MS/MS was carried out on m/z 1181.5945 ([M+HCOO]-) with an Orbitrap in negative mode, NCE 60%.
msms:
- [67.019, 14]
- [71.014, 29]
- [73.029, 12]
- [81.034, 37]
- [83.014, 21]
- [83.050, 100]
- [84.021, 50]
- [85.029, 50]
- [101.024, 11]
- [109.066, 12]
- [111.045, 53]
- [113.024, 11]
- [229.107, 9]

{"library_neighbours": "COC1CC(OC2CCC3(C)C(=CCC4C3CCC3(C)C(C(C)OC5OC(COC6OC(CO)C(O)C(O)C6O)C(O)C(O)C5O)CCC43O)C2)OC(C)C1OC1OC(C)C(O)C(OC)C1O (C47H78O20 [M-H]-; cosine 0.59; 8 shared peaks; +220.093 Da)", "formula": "C55H92O24", "precursor_ion": "C56H93O26-", "diagnostic_ions": "113.024 = hexuronic-acid or hexose ring fragment", "class": "Lipids and lipid-like molecules > Steroids and steroid derivatives > Steroidal glycosides", "groups": "alcohol, methoxy, glycoside, steroid-type tetracycle", "smiles": "COC1CC(OC2CCC3(C)C(=CCC4(O)C3C(O)C(O)C3(C)C(C(C)O)CCC43O)C2)OC(C)C1OC1CC(OC)C(OC2CC(OC)C(OC3OC(C)C(OC4OC(CO)C(O)C(O)C4O)C(OC)C3O)C(C)O2)C(C)O1", "reported_from": "Hoya carnosa"}
